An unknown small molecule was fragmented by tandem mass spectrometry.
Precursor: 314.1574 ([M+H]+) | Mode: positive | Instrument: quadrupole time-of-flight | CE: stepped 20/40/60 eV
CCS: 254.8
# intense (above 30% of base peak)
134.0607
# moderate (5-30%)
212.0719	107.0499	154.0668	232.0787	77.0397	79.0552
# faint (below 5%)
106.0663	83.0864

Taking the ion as [M+H]+, the neutral mass is 314.1574 - 1.0073 = 313.1501 Da.
Mass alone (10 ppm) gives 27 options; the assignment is C16H21F2NO3, error +3.7 ppm, RDBE 6.
So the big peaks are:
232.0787 C10H12F2NO3+, loss of C6H10
212.0719 C10H11FNO3+, loss of C6H11F
154.0668 C8H9FNO+, loss of C8H13FO2
Fragment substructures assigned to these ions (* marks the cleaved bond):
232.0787 *OCC(=O)Nc1c(C)cccc1OC(F)F
The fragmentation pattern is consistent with FC(F)Oc1cccc(C)c1NC(=O)COC1CCCCC1, formula C16H21F2NO3.
